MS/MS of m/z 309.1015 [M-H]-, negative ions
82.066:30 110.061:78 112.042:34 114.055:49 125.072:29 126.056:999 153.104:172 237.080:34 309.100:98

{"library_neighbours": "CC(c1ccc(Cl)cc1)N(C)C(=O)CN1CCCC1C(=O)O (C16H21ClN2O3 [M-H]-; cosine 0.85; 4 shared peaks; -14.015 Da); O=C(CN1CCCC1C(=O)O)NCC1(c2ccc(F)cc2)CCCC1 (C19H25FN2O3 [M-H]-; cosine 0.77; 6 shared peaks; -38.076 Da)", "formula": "C15H19ClN2O3", "smiles": "CC(NC(=O)CN1CCCC1C(=O)O)c1ccccc1Cl", "instrument": "Bruker timsTOF Pro 2", "collision_energy": "40 eV", "ccs": "173.8"}
